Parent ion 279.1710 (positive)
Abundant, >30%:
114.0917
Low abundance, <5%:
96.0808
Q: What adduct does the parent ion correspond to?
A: [M+H]+
Q: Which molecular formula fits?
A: C15H22N2O3
Q: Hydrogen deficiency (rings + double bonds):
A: 6
Q: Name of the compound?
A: 3-(4-hydroxypiperidin-1-yl)-N-(2-methoxyphenyl)propanamide
Q: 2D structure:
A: OC1CCN(CCC(=O)Nc2ccccc2OC)CC1
Q: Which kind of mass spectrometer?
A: Bruker timsTOF Pro 2
Q: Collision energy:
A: 40 eV
Q: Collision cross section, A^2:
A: 171.7
